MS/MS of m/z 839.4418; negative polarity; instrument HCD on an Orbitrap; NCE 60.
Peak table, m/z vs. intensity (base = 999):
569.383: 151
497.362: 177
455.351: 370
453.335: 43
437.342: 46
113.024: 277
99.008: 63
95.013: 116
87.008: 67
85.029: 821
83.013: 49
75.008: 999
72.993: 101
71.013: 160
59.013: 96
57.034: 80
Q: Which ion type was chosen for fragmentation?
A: [M+HCOO]-
Q: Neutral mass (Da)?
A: 794.4453
Q: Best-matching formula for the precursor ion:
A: C43H67O16-
Q: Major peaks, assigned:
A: 455.351 C30H47O3-; 85.029 C4H5O2-; 75.008 C2H3O3-
Q: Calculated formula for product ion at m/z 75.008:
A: C2H3O3-
Q: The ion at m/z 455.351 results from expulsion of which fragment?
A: C13H20O13
Q: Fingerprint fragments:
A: 113.024 = hexuronic-acid or hexose ring fragment; 59.013 = acetate or sugar cross-ring ion
Q: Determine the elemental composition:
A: C42H66O14
Q: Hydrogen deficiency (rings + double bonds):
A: 10
Q: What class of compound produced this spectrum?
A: Lipids and lipid-like molecules > Prenol lipids > Terpene glycosides
Q: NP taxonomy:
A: Terpenoids / Triterpenoids / Oleanane triterpenoids
Q: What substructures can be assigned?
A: carboxylic acid; ester; alcohol; glycoside
Q: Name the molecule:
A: Wedelin
Q: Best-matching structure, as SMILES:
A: CC1(C)CCC2(C(=O)OC3OC(CO)C(O)C(O)C3O)CCC3(C)C(=CCC4C5(C)CCC(OC6OC(C(=O)O)C(O)C(O)C6O)C(C)(C)C5CCC43C)C2C1
